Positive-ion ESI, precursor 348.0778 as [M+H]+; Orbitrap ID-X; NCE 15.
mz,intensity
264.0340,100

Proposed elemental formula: C16H15Cl2N5
Peak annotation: 264.0340 C14H12Cl2N+
What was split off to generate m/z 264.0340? C2H4N4
Name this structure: N-{4-[(2,6-dichlorobenzyl)amino]benzyl}-1H-1,2,4-triazol-5-amine
Which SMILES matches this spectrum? Clc1cccc(Cl)c1CNc1ccc(CNc2ncn[nH]2)cc1
